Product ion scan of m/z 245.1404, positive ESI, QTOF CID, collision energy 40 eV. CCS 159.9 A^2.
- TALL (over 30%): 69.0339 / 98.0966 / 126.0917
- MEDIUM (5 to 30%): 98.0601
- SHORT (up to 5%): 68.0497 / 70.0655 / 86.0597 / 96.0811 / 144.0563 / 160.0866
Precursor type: [M+H]+
What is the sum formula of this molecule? C13H16N4O
Write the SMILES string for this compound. CC(CN1CCCC1=O)Nc1ccc(C#N)nc1
